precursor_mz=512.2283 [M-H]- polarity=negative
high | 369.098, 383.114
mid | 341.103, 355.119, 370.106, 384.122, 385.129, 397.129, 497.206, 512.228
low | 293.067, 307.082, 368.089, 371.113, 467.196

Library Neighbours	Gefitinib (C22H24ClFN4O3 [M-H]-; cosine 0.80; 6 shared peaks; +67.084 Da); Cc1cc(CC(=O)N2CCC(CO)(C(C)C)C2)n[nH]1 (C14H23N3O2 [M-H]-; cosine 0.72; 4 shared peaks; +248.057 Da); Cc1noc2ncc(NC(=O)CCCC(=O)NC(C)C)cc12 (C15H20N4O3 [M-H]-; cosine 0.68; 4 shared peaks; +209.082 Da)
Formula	C29H31N5O4
Smiles	COc1cc2c(Nc3ccc(NC(=O)c4ccccc4)cc3)ncnc2cc1OCCCN1CCOCC1
Instrument	Orbitrap ID-X
Collision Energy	NCE 45
